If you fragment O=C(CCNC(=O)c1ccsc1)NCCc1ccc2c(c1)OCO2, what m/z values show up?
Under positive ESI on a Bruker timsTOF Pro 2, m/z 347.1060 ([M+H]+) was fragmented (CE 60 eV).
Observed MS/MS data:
STRONG (over 30%): 110.990 [C5H3OS+]
MEDIUM (5 to 30%): 82.995 [C4H3S+], 91.054 [C7H7+], 119.050 [C8H7O+], 149.060 [C9H9O2+]
